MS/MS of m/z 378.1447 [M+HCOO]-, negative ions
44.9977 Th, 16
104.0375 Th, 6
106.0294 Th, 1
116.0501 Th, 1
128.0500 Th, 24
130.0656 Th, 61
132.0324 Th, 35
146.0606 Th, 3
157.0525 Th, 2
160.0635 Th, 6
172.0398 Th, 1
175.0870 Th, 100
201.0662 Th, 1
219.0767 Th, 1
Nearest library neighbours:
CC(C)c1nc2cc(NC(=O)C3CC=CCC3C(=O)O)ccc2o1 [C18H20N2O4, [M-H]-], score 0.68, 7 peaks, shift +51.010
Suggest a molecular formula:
C20H19N3O2
Annotate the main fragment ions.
175.0870 C10H11N2O-; 160.0635 C9H8N2O-; 132.0324 C7H4N2O-; 130.0656 C9H8N-; 128.0500 C9H6N-
DBE:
13
Structural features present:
amide; benzene ring; indole
Proposed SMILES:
c12cc(NC(=O)Cc3c[nH]c4ccccc34)ccc1oc(C(C)C)n2
Instrument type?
Orbitrap ID-X
Energy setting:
NCE 60%
